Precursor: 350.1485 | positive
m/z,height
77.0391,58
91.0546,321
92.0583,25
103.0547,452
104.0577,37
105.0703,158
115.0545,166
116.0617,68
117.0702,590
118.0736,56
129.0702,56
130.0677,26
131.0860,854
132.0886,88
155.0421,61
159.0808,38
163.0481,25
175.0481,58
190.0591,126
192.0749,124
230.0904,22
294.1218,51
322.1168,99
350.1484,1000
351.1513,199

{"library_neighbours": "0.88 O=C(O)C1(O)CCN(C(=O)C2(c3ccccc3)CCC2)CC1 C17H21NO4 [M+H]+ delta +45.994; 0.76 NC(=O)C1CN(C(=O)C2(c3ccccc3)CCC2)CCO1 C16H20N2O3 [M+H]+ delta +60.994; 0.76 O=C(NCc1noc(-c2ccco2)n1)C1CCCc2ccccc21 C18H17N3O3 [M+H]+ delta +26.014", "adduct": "[M+H]+", "candidate_formulas": "C18H18F3N3O (+2.9 ppm), C16H23N5S2 (+5.0 ppm), C10H20ClN9O3 (+9.9 ppm); 63 CHNOPSFCl formulas within 10 ppm", "formula": "C18H18F3N3O", "smiles": "O=C(N1CCc2[nH]nc(C(F)(F)F)c2C1)C1(c2ccccc2)CCC1", "instrument": "Bruker timsTOF Pro 2", "collision_energy": "20/40/60 eV combined", "ccs": "173.1"}
